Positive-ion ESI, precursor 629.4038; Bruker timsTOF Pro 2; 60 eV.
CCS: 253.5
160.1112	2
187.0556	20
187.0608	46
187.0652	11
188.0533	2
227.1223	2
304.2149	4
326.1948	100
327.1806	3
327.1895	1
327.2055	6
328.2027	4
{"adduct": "[2M+Na]+", "neutral_mass": "303.2059", "formula": "C16H25N5O", "fragments": "326.1948 C16H25N5NaO+, 187.0608 C9H7N4O+", "smiles": "C(NC(=O)N1CCC2CCCCC2C1)c1nnc2n1CCC2", "name": "N-({5H,6H,7H-pyrrolo[2,1-c][1,2,4]triazol-3-yl}methyl)-decahydroisoquinoline-2-carboxamide"}
